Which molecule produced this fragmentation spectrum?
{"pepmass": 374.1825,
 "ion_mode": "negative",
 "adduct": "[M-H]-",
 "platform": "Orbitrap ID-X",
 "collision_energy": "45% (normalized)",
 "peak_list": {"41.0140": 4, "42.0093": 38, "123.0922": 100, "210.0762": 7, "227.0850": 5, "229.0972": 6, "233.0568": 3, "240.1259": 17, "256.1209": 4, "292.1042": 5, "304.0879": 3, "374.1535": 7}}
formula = C18H25N5O4
smiles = COc1cc(C(=O)NCc2nnnn2C2CCCCC2)cc(OC)c1OC
